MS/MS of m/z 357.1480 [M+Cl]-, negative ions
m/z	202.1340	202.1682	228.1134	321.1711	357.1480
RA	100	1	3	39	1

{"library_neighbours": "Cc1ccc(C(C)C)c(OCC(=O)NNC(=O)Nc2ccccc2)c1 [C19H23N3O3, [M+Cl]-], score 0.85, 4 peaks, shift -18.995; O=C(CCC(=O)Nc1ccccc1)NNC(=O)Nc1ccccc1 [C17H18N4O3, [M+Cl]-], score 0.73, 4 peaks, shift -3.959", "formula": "C19H22N4O", "precursor_ion": "C19H22ClN4O-", "groups": "urea; benzene ring; imidazole", "smiles": "CCC(C)C(NC(=O)Nc1ccccc1)c1nc2ccccc2[nH]1", "instrument": "Orbitrap ID-X", "collision_energy": "NCE 20%"}
